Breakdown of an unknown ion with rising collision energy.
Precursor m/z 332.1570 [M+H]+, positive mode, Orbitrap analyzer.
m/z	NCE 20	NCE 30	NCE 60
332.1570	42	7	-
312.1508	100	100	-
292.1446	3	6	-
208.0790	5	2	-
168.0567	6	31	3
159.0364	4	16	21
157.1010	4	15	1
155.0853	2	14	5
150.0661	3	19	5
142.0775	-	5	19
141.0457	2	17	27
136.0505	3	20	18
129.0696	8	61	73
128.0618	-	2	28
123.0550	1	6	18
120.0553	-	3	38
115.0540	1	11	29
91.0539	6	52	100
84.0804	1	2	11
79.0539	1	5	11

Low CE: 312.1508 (C18H19FN3O+) most intense. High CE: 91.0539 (C7H7+) most intense.
{"formula": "C18H19F2N3O", "smiles": "Cn1cc(C(=O)N2CC3(CC(c4ccccc4)C3)C2)c(C(F)F)n1"}
